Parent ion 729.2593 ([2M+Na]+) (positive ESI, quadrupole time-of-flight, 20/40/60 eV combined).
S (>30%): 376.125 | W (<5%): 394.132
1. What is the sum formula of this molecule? C17H18F3N3O2
